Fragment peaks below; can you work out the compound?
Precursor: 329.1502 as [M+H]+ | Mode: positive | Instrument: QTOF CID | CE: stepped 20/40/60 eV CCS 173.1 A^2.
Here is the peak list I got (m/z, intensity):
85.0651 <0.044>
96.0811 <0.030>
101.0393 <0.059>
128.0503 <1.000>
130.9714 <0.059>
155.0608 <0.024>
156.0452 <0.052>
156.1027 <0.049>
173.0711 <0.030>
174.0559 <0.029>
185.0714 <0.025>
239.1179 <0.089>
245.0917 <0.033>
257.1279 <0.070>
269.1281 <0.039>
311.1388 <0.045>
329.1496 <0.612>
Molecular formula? C18H20N2O4. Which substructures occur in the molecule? carboxylic acid, amide, benzene ring, pyridine. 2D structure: O=C(O)CCN(CC1CCCO1)C(=O)c1nccc2ccccc12.
